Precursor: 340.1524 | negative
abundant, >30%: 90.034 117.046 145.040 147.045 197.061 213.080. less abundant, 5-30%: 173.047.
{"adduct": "[M-H]-", "formula": "C16H19N7O2", "precursor_ion": "C16H18N7O2-", "fragments": "213.080 C11H9N4O-; 90.034 C6H4N-", "rdbe": "11", "smiles": "c1(C(=O)Nc2ccccc2OC)c(C)n[nH]c1NCc1cnn(C)n1", "instrument": "Bruker timsTOF Pro 2", "collision_energy": "60 eV", "ccs": "200.8"}
